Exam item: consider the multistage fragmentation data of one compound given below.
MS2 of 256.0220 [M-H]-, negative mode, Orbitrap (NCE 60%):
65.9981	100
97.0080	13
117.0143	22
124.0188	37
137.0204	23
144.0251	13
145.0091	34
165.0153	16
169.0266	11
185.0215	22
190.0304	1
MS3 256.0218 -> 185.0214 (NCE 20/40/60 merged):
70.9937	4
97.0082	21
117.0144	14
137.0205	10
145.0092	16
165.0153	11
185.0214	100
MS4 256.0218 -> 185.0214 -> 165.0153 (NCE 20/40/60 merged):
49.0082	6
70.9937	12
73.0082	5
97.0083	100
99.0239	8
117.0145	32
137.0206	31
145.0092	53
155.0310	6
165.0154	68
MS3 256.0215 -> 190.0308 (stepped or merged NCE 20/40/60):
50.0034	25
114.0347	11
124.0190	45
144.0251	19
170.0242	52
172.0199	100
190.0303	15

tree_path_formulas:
C11H5F3NO3- -(CF2O)-> C10H5FNO2-
Assigned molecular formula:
C11H6F3NO3
Putative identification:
5-[2-(trifluoromethyl)phenyl]-1,2-oxazole-4-carboxylic acid
Inferred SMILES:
c1ccc(-c2oncc2C(=O)O)c(C(F)(F)F)c1
